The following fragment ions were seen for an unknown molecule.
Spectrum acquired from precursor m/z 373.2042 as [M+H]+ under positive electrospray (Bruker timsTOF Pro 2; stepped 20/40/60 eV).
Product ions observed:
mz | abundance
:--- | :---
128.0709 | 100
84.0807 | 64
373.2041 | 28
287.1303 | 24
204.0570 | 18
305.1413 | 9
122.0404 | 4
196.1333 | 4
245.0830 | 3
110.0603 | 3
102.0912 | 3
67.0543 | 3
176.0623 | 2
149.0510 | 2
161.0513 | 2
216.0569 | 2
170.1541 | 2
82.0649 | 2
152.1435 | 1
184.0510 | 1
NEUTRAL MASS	372.1962
FRAGMENTS	305.1413 C15H18FN4O2+; 287.1303 C15H16FN4O+; 245.0830 C12H10FN4O+; 204.0570 C10H7FN3O+; 196.1333 C11H18NO2+; 128.0709 C6H10NO2+; 110.0603 C6H8NO+; 84.0807 C5H10N+
FORMULA	C20H25FN4O2
RDBE	10
SMILES	O=C(Nc1cnn(-c2ccccc2F)c1)N1CCC(OC2CCCC2)CC1
